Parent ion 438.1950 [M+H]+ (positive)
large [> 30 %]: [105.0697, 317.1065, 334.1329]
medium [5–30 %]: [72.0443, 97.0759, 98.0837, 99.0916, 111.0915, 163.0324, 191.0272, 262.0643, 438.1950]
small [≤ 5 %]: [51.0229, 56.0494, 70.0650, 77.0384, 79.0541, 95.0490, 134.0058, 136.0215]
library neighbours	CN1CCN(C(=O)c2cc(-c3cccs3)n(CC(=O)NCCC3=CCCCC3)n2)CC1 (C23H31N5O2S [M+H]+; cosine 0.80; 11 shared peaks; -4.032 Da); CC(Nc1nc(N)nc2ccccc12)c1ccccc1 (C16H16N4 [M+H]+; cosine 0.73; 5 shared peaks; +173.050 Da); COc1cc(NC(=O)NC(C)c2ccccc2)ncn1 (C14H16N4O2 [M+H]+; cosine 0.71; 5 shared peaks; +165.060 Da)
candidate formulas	C16H30F3NO9 (+1.0 ppm), C13H31ClF2N7O3P (-1.2 ppm), C23H27N5O2S (-1.9 ppm); 74 CHNOPSFCl formulas within 5 ppm
formula	C23H27N5O2S
smiles	CC(NC(=O)Cn1nc(C(=O)N2CCN(C)CC2)cc1-c1cccs1)c1ccccc1
instrument	Orbitrap ID-X, MSn scans merged into one pseudo-MS2
collision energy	merged NCE 20/30/40/60
